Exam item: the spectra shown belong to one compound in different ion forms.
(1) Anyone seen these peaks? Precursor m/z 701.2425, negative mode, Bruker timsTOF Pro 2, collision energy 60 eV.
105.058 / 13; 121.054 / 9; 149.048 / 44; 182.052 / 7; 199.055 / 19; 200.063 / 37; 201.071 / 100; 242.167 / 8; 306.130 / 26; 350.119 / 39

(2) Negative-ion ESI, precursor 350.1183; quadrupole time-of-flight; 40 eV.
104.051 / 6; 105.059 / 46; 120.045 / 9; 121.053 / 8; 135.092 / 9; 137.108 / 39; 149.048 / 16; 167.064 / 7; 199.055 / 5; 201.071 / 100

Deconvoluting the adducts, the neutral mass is 351.1249 from 701.2425 as [2M-H]-, 351.1256 from 350.1183 as [M-H]-.
Question: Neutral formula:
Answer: C16H21N3O4S
Question: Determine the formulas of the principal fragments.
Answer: from the [M-H]- precursor, 201.071 C8H13N2O2S-; 149.048 C8H7NO2-; 137.108 C8H13N2-; 120.045 C7H6NO-; 105.059 C7H7N-
Question: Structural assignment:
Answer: OC(=O)c1ccc(N(C)S(=O)(=O)c2c(CC)nn(C)c2CC)cc1
